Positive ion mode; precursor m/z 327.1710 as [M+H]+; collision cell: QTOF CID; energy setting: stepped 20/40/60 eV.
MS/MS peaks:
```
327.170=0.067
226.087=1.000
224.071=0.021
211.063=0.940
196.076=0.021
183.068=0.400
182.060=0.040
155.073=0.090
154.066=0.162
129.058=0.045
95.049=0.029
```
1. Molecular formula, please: C19H22N2O3
2. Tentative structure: COc1ccccc1Nc1ccccc1C(=O)NC1CC(CO)C1
